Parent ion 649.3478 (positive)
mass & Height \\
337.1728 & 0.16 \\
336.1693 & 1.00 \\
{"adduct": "[2M+Na]+", "formula": "C18H23N3O2", "instrument": "Bruker timsTOF Pro 2", "collision_energy": "stepped 20/40/60 eV", "ccs": "253.8"}
